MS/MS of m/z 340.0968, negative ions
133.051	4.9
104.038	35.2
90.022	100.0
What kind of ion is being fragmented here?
[M-H]-
Formula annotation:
C17H16ClN5O
Substructure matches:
amide; benzene ring; pyridine; aryl chloride
Proposed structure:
Cn1nnc2cc(C(=O)NC3CC(c4ccc(Cl)cc4)C3)cnc21
Which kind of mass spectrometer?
Bruker timsTOF Pro 2
Energy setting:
60 eV
Collision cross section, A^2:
198.8
